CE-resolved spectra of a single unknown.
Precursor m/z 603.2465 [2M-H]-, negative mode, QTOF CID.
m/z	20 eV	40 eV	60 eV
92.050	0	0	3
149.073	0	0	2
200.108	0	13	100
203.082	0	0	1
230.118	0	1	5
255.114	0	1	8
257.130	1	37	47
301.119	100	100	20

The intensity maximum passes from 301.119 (C16H17N2O4-) at low energy to 200.108 (C13H14NO-) at high energy.
Give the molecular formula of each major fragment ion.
301.119 C16H17N2O4-; 257.130 C15H17N2O2-; 200.108 C13H14NO-
Suggest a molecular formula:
C16H18N2O4
Connectivity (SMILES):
O=C(O)CNC(=O)c1ccc(NC(=O)C2CC3(CC3)C2)cc1
